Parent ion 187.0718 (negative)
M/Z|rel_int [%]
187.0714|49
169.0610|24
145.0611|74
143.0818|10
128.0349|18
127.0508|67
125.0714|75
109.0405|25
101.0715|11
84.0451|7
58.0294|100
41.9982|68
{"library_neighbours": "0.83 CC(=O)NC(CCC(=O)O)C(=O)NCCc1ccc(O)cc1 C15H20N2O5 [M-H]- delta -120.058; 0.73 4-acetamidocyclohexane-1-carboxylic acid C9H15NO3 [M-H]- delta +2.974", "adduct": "[M-H]-", "candidate_formulas": "C7H12N2O4 (-3.4 ppm), C8H13FN2S (+3.9 ppm)", "formula": "C7H12N2O4", "class": "Amino acids, peptides, and analogues", "smiles": "CC(=O)NC(CCC(N)=O)C(=O)O", "name": "N-Acetyl-L-glutamine", "instrument": "Orbitrap ID-X, MSn scans merged into one pseudo-MS2", "collision_energy": "merged NCE 20/30/40/60"}
